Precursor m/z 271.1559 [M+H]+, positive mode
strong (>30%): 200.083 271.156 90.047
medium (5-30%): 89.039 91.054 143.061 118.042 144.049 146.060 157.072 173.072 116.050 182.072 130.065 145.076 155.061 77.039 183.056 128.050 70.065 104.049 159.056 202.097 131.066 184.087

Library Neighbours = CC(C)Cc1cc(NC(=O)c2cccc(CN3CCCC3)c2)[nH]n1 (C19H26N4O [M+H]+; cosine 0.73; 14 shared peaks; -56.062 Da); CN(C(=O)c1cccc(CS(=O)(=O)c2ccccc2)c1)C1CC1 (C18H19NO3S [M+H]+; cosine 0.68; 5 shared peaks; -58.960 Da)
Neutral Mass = 270.1481
Candidate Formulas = C15H18N4O (+2.1 ppm), C13H23N2O2P (-4.0 ppm), C9H20F2N4O3 (-6.4 ppm); 15 CHNOPSFCl formulas within 10 ppm
Formula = C15H18N4O
Fragments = 200.083 C11H10N3O+, 90.047 C7H6+, 89.039 C7H5+
Smiles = O=C(Nc1cc[nH]n1)c1cccc(CN2CCCC2)c1
Instrument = Bruker timsTOF Pro 2
Collision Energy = stepped 20/40/60 eV
Ccs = 173.1
